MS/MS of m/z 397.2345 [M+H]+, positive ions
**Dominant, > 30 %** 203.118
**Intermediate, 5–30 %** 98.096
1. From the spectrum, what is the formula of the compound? C21H28N6O2
2. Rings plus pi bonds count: 11
3. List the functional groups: amide, pyridine, piperidine, pyrazole
4. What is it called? 3-{1-[6-(azepan-1-yl)pyridine-3-carbonyl]piperidin-3-yl}-1H-pyrazole-5-carboxamide
5. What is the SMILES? n1cc(C(=O)N2CCCC(c3cc(C(N)=O)n[nH]3)C2)ccc1N1CCCCCC1
6. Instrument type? Orbitrap ID-X
7. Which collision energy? 60% (normalized)
